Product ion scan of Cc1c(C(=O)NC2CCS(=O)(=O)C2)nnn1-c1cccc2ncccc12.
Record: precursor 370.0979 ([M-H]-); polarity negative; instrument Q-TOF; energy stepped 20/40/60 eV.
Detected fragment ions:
above 30% of base peak: 181.0777,209.0839 [C12H9N4-],370.0995 [C17H16N5O3S-]. 5-30%: 180.0694,223.0746,252.0890 [C13H10N5O-].
CCS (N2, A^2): 189.3
